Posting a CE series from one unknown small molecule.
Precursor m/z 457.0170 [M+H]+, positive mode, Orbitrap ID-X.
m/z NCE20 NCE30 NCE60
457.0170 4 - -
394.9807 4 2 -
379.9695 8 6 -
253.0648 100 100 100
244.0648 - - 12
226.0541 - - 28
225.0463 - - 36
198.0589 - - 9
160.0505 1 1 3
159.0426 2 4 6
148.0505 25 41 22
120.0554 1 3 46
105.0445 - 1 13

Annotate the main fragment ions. 148.0505 C7H6N3O+. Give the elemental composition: C16H14FIN4O3. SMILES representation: O=C(NOCCO)c1ccc2cncn2c1Nc1ccc(I)cc1F.
